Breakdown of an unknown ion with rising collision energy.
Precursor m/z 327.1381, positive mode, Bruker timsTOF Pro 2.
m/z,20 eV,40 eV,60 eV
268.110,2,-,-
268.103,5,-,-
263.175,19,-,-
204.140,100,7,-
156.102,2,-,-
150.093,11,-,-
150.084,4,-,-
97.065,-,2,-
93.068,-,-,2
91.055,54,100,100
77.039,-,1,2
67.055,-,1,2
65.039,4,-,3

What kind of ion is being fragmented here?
[M+H]+
What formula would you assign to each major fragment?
91.055 C7H7+
State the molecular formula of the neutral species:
C15H22N2O4S
Which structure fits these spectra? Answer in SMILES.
C(N)(=O)CC(NS(=O)(=O)Cc1ccccc1)C1CCOCC1
